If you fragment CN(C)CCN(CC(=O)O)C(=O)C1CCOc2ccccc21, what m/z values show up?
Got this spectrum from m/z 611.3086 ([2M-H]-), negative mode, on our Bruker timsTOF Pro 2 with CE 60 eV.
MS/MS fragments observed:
m/z;RA;Annotation
133.066;5;C9H9O-
145.098;100;C6H13N2O2-
159.046;8;C10H7O2-
159.082;10;
190.087;3;C11H12NO2-
261.160;13;C15H21N2O2-
